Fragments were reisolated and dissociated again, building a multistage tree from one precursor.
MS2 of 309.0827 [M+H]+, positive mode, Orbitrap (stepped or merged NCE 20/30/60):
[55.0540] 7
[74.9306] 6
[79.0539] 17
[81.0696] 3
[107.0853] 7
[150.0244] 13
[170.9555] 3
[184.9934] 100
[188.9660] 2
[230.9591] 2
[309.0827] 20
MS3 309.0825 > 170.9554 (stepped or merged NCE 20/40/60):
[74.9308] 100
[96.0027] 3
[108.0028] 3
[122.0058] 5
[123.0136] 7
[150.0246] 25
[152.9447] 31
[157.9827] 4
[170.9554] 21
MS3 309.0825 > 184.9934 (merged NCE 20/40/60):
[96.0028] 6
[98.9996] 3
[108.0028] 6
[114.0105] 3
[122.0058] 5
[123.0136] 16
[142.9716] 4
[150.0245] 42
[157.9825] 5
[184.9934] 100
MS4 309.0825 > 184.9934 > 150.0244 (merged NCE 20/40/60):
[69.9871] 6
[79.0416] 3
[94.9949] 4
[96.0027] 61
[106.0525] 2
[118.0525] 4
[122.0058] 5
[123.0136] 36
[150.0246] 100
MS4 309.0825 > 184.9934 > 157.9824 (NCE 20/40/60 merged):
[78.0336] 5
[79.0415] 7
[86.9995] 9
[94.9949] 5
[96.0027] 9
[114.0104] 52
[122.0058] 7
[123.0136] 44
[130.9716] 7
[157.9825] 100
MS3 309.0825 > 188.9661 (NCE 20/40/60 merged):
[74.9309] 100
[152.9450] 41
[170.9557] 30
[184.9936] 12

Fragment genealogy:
C15H18ClN2OS+ -(C8H12O)-> C7H6ClN2S+ -(Cl)-> C7H6N2S+
C15H18ClN2OS+ -(C8H12O)-> C7H6ClN2S+ -(CHN)-> C6H5ClNS+
Provide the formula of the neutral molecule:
C15H17ClN2OS
Best-matching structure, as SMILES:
O=C(CCC1CCCC1)Nc1nc2ccc(Cl)cc2s1
